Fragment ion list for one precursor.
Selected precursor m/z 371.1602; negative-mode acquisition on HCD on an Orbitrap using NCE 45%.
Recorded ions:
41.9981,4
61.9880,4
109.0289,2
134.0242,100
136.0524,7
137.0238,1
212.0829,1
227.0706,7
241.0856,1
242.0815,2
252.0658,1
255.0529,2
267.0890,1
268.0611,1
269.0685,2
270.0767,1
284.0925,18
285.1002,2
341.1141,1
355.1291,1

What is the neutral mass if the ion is [M-H]-? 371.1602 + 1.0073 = 372.1675 Da.
Even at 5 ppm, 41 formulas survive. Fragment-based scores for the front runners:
C14H25N6O4P 0.0 ppm, 93%
C18H26F2N2O2S -2.2 ppm, 97%
C20H24N2O5 -2.8 ppm, 100%
C13H24N8O3S -4.7 ppm, 99%
Parsimony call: C20H24N2O5 (-2.8 ppm, RDBE 10) beats C13H24N8O3S, which covers the fragments equally but needs more heteroatom kinds.
With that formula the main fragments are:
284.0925 C16H14NO4-, loss of C4H9NO
136.0524 C8H8O2-, loss of C12H15N2O3
134.0242 C7H4NO2-, loss of C13H19NO3
41.9981 CNO-, loss of C19H23NO4; cyanate
Assign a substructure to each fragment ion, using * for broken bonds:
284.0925 *Oc1cccc(NC(=O)c2cc(OC)c(C)c(OC)c2)c1
134.0242 *Oc1cccc(NC(*)=O)c1
Result: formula C20H24N2O5, SMILES COc1cc(C(=O)Nc2cccc(OCC(=O)N(C)C)c2)cc(OC)c1C
